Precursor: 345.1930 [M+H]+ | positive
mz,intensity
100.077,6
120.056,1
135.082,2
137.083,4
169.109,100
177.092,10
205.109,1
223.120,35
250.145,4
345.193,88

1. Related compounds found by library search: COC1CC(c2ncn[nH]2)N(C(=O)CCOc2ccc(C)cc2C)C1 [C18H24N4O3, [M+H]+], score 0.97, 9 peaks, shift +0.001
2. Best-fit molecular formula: C18H24N4O3
3. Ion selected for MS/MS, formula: C18H25N4O3+
4. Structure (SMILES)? c1c(C)cc(C)cc1OCCC(=O)N1CC(OC)CC1c1ncn[nH]1
5. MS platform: Bruker timsTOF Pro 2
6. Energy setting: 20 eV
7. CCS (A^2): 180.9
